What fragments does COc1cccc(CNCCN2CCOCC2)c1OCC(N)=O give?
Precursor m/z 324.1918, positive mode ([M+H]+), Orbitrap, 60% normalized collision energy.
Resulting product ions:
42.034	3	C2H4N+
70.065	13	C4H8N+
81.070	3	C6H9+
84.081	6	C5H10N+
86.097	2	C5H12N+
91.055	2	C7H7+
109.065	5	C7H9O+
114.092	78	C6H12NO+
137.060	100	C8H9O2+
